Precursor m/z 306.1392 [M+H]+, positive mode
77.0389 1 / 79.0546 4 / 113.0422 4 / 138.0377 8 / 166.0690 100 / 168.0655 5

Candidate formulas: C14H19N5OS (+2.9 ppm), C13H21ClFN3O2 (+4.2 ppm), C11H17F2N5O3 (+6.5 ppm), C13H23NO5S (+7.3 ppm), C11H15N9O2 (-9.7 ppm); 27 CHNOPSFCl formulas within 10 ppm
Which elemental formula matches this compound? C14H19N5OS
Q: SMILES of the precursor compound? CC(NC(=O)CCn1cncn1)c1nc2c(s1)CCCC2
MS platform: Bruker timsTOF Pro 2
CE: 40 eV
Collision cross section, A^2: 166.7
